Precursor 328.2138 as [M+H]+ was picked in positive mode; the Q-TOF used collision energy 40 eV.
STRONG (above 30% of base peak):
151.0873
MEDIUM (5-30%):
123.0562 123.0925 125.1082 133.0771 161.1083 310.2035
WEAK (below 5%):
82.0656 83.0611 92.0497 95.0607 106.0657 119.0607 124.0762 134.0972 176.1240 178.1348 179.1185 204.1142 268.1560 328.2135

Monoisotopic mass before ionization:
327.2059
Precursor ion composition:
C18H26N5O+
Assign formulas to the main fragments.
310.2035 C18H24N5+; 161.1083 C10H13N2+; 151.0873 C8H11N2O+; 133.0771 C8H9N2+; 123.0562 C6H7N2O+
Predicted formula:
C18H25N5O
RDB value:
9
Present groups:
amide; aniline nitrogen; pyridine; piperidine; pyrazole
Name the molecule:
1-methyl-N-[5-(piperidin-1-yl)pyridin-2-yl]-3-(propan-2-yl)-1H-pyrazole-4-carboxamide
Please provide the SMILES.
CC(C)c1nn(C)cc1C(=O)Nc1ccc(N2CCCCC2)cn1
